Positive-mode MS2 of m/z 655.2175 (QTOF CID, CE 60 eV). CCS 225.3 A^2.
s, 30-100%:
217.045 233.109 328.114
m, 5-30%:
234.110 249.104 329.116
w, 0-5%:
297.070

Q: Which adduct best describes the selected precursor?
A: [2M+H]+
Q: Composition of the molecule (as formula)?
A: C14H18FN3O3S
Q: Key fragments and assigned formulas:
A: 297.070 C13H14FN2O3S+
Q: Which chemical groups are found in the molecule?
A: lactam; aniline nitrogen; sulfonamide; benzene ring; pyrrolidine; aryl fluoride
Q: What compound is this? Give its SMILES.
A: CNS(=O)(=O)c1ccc(N2CCC3(CNC(=O)C3)C2)c(F)c1
Q: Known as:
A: 3-fluoro-N-methyl-4-{8-oxo-2,7-diazaspiro[4.4]nonan-2-yl}benzene-1-sulfonamide
